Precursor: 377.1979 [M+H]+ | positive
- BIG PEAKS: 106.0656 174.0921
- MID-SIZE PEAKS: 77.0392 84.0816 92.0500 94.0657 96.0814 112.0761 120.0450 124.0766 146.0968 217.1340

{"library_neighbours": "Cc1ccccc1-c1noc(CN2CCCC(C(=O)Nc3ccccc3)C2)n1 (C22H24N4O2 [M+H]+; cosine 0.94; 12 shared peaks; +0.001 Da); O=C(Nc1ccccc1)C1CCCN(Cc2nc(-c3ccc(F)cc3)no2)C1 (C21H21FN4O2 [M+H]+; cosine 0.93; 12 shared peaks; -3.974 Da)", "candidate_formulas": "C19H25FN4O3 (-1.2 ppm), C22H24N4O2 (+1.9 ppm), C11H24N10O5 (-6.6 ppm); 70 CHNOPSFCl formulas within 10 ppm", "formula": "C22H24N4O2", "fragments": "217.1340 C13H17N2O+; 174.0921 C11H12NO+; 120.0450 C7H6NO+; 106.0656 C7H8N+; 96.0814 C6H10N+; 94.0657 C6H8N+; 92.0500 C6H6N+; 84.0816 C5H10N+", "diagnostic_ions": "84.0816 = tetrahydropyridinium (piperidine type), 77.0392 = phenyl", "smiles": "Cc1ccc(-c2noc(CN3CCCC(C(=O)Nc4ccccc4)C3)n2)cc1", "instrument": "Bruker timsTOF Pro 2", "collision_energy": "60 eV", "ccs": "198.9"}
